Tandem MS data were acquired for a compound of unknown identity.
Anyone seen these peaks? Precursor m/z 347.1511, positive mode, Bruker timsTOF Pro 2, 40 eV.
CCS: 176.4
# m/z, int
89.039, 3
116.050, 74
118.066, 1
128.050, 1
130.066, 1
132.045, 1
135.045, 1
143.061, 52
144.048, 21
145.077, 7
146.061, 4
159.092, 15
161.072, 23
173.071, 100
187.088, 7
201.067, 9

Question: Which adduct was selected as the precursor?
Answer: [M+H]+
Question: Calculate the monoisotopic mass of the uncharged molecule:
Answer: 346.1430
Question: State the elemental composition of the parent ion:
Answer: C20H19N4O2+
Question: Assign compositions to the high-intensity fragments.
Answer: 201.067 C11H9N2O2+; 187.088 C11H11N2O+; 173.071 C10H9N2O+; 161.072 C9H9N2O+; 159.092 C10H11N2+; 145.077 C9H9N2+; 143.061 C9H7N2+; 116.050 C8H6N+
Question: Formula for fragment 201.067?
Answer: C11H9N2O2+
Question: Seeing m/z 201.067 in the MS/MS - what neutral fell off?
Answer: C9H10N2
Question: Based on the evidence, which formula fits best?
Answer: C20H18N4O2
Question: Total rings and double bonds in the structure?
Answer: 14
Question: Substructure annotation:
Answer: amide, nitrile, benzene ring, pyrimidine
Question: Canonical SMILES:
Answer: Cc1cccc2c(=O)n(CC(=O)N(C)Cc3cccc(C#N)c3)cnc12
